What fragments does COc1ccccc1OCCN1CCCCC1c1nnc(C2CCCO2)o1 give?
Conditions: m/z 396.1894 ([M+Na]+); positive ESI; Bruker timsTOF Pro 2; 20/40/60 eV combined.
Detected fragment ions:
5 to 30%:
83.074 96.082 110.097 111.105 121.065
over 30%:
234.150 396.190
CCS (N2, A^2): 257.7
